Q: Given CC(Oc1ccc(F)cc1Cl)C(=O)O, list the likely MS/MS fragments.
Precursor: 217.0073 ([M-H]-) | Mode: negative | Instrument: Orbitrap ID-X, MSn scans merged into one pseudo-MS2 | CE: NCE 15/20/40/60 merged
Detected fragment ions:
144.986 100
109.009 17
89.003 15
61.008 4
